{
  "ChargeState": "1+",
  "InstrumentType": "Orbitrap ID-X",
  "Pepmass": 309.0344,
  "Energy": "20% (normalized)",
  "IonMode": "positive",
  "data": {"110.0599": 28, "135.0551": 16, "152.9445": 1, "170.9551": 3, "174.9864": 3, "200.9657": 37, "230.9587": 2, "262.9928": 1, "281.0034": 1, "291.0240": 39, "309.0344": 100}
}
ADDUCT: [M+H]+
FORMULA: C12H13BrN4O
SMILES: CCn1ncc(Br)c1C(=O)NCc1ccccn1
